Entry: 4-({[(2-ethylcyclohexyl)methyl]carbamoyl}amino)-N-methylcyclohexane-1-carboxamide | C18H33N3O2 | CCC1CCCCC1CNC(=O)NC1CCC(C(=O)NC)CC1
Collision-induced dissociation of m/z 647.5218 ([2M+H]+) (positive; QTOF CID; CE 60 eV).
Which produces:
**+++ (> 30 %)** 126.0917 [C7H12NO+] / 140.1081 [C8H14NO+] / 142.1595 [C9H20N+] / 157.1326 [C8H17N2O+] / 183.1137 [C9H15N2O2+]
**++ (5–30 %)** 83.0852 [C6H11+] / 125.1328 [C9H17+]
